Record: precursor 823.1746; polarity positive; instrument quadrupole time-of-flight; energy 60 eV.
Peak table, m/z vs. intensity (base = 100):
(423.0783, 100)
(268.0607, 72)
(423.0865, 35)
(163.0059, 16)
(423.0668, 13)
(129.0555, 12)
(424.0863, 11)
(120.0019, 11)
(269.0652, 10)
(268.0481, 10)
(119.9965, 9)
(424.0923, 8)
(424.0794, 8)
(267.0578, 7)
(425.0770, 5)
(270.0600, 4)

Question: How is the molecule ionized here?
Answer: [2M+Na]+
Question: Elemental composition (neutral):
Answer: C20H20N2O3S2
Question: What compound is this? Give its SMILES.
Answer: Cc1ccc(S(=O)(=O)N(CC(=O)NCc2cccs2)c2ccccc2)cc1
Question: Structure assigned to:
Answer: 2-(N-phenyl-4-methylbenzenesulfonamido)-N-[(thiophen-2-yl)methyl]acetamide
